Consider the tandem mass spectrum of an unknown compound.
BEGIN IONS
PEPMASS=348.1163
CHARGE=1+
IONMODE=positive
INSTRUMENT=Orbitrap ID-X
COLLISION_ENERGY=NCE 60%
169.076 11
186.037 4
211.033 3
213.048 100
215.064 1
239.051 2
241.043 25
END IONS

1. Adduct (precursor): [M+H]+
2. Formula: C20H17N3OS
3. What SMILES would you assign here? c1c2cccc(C)c2nc2sc(C(=O)NCc3ccccc3)c(N)c12
